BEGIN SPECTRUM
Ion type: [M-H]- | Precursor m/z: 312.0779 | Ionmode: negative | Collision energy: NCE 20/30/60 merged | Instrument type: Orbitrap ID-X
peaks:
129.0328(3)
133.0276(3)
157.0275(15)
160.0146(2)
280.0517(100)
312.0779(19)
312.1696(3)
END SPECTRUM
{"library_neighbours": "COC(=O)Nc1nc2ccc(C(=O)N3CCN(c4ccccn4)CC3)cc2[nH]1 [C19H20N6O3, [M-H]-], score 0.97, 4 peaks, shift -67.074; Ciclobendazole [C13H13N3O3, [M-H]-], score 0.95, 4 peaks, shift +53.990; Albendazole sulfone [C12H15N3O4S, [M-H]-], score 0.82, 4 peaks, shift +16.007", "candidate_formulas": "C11H13ClFN7O (-0.8 ppm), C14H12ClN7 (+2.9 ppm), C16H12FN3O3 (-3.5 ppm); 26 CHNOPSFCl formulas within 5 ppm", "formula": "C16H12FN3O3", "fragments": "280.0517 C15H7FN3O2-; 157.0275 C8H3N3O-; 129.0328 C7H3N3-", "class": "Benzenoids > Benzene and substituted derivatives > Benzophenones", "smiles": "COC(=O)Nc1nc2ccc(C(=O)c3ccc(F)cc3)cc2[nH]1", "name": "Flubendazole"}
